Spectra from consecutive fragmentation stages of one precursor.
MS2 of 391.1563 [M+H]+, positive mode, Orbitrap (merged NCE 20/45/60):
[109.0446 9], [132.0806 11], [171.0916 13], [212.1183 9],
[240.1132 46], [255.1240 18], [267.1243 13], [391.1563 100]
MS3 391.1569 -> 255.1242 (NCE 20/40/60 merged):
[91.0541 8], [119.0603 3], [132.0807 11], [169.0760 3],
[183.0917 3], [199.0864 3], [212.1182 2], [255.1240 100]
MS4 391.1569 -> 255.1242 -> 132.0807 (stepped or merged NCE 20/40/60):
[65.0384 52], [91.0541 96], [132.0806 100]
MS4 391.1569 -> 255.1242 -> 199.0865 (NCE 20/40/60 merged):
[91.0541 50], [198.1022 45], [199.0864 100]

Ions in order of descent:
C22H20FN4O2+ -(C8H5FO)-> C14H15N4O+ -(C2H4N2)-> C12H11N2O+
1. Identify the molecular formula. C22H19FN4O2
2. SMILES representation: Cc1ccc(-n2nc3c(=O)n(CC(=O)c4ccc(F)cc4)nc(C)c3c2C)cc1
